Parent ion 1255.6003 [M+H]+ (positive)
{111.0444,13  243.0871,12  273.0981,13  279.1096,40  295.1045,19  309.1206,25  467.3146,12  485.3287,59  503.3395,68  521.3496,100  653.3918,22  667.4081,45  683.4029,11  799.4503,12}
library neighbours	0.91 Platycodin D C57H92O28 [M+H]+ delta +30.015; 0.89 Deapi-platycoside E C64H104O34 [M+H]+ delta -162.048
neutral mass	1254.5881
formula	C58H94O29
fragments	309.1206 C12H21O9+, 295.1045 C11H19O9+, 279.1096 C11H19O8+, 273.0981 C12H17O7+, 243.0871 C11H15O6+
class	Lipids and lipid-like molecules > Prenol lipids
np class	Terpenoids; Triterpenoids; Oleanane triterpenoids
smiles	OC1C(OC2C(C)OC(OC3C(OC(=O)C45CCC(C)(C)CC4C4=CCC6C7(C)CC(O)C(OC8OC(COC9OC(CO)C(O)C(O)C9O)C(O)C(O)C8O)C(CO)(CO)C7CCC6(C)C4(C)CC5O)OCC(O)C3O)C(O)C2O)OCC(O)C1O
name	Deapi-platycodin D3
instrument	Orbitrap ID-X
collision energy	NCE 15%
